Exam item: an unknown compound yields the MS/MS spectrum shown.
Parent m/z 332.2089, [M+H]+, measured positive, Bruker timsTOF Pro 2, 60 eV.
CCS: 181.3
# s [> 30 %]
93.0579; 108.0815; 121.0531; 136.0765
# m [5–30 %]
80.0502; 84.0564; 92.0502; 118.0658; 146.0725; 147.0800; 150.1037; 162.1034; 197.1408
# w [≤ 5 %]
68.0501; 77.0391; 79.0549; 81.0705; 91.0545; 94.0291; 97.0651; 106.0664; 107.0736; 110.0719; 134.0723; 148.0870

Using [M+H]+, the arithmetic 332.2089 - 1.0073 gives 331.2016 Da for M.
Elemental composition C17H25N5O2 (+2.4 ppm, RDBE 8), picked from 17 formulas within 10 ppm.
Working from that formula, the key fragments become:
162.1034 C9H12N3+, loss of C8H14N2O2
136.0765 C8H10NO+, loss of C9H16N4O
108.0815 C7H10N+, loss of C10H16N4O2
93.0579 C6H7N+, loss of C11H19N4O2
80.0502 C5H6N+, loss of C12H20N4O2
Possible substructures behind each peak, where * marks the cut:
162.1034 *CC1CC(c2nncn2C)CC1*
136.0765 *C(=O)c1cc[nH]c1C(C)C
108.0815 *c1cc[nH]c1C(C)C
This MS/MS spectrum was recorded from CC(C)c1[nH]ccc1C(=O)NCC1CC(c2nncn2C)CC1O, which has the formula C17H25N5O2.
